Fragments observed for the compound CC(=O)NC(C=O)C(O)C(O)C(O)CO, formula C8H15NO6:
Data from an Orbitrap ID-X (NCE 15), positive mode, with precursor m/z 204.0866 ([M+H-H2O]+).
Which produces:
186.076 382 C8H12NO4+
168.065 205 C8H10NO3+
144.065 999 C6H10NO3+
138.055 728 C7H8NO2+
126.055 894 C6H8NO2+
98.060 183 C5H8NO+
84.044 223 C4H6NO+
60.044 317 C2H6NO+
